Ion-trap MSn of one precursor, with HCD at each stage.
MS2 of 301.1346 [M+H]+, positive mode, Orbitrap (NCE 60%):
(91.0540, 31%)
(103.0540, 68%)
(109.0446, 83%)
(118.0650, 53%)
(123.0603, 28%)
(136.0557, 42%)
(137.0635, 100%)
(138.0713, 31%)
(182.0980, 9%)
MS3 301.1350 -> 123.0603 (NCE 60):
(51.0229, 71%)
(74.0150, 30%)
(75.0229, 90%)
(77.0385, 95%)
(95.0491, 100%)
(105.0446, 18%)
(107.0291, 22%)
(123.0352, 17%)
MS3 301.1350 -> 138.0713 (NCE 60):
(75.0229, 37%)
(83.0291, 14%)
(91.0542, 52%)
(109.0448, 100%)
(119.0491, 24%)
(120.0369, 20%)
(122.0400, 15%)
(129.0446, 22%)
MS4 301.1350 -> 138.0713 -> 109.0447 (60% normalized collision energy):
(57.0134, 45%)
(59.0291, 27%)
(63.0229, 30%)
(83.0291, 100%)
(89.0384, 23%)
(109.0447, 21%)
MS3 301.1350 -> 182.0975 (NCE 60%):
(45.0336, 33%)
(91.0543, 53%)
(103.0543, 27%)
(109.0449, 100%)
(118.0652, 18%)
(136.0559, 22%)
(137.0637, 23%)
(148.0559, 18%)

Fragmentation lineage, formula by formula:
C17H18FN2O2+ -(C9H10N2O2)-> C8H8F+
C17H18FN2O2+ -(C9H9NO2)-> C8H9FN+ -(CH3N)-> C7H6F+
C17H18FN2O2+ -(C7H5NO)-> C10H13FNO+
Provide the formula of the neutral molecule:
C17H17FN2O2
Translate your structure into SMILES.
O=C(Nc1ccccc1)N1CCOC(c2ccc(F)cc2)C1
